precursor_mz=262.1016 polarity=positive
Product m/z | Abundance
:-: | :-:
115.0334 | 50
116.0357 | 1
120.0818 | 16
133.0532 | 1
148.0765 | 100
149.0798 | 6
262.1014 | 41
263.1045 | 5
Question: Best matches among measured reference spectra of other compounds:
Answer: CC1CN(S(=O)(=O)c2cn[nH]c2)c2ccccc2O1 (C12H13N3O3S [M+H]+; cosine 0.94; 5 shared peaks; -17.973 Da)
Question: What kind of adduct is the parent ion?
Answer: [M+H]+
Question: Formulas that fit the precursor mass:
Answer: C5H17ClFN7S (+1.7 ppm), C8H10F3N7 (-2.5 ppm), C7H14F3N3O4 (+2.6 ppm), C13H15N3OS (+2.8 ppm), C15H16ClNO (+8.7 ppm); 23 CHNOPSFCl formulas within 10 ppm
Question: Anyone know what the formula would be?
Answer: C13H15N3OS
Question: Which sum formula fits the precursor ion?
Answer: C13H16N3OS+
Question: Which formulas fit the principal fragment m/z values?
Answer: 148.0765 C9H10NO+, 120.0818 C8H10N+, 115.0334 C4H7N2S+
Question: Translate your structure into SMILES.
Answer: Cc1csc(NC(=O)CC(C)c2ccncc2)n1
Question: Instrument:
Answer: Bruker timsTOF Pro 2
Question: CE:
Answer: 20 eV
Question: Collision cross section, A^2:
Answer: 166.5
